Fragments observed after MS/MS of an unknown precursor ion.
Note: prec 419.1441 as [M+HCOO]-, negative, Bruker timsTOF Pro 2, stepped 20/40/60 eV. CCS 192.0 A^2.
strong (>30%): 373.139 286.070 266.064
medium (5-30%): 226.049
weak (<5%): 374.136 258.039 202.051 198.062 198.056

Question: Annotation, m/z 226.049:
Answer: C11H7F3NO-
Question: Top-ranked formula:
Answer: C17H21F3N2O4
Question: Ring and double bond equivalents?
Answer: 7
Question: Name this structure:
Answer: 4-(morpholin-4-yl)-4-oxo-N-{[3-(2,2,2-trifluoroethoxy)phenyl]methyl}butanamide
Question: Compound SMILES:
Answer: O=C(CCC(=O)N1CCOCC1)NCc1cccc(OCC(F)(F)F)c1
